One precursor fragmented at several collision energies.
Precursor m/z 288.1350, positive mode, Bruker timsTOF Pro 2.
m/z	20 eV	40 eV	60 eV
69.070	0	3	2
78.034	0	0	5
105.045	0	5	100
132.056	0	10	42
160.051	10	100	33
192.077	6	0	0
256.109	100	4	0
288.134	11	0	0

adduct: [M+H]+
formula: C15H17N3O3
smiles: COC(=O)c1cccc2[nH]c(NC(=O)C3CC(C)C3)nc12
